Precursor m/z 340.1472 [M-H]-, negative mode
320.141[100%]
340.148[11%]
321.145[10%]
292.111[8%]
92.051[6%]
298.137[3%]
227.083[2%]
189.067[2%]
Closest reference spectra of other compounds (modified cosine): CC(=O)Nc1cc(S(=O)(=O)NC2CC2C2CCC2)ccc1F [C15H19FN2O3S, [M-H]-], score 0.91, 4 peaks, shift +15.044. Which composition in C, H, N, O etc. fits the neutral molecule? C19H20FN3O2. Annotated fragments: 320.141 C19H18N3O2-, 292.111 C17H14N3O2-, 92.051 C6H6N-. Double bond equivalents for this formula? 11. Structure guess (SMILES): CC(=O)Nc1cc(C(=O)N2CCC(Nc3ccccc3)C2)ccc1F. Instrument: Bruker timsTOF Pro 2. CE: 20 eV. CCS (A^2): 180.4.
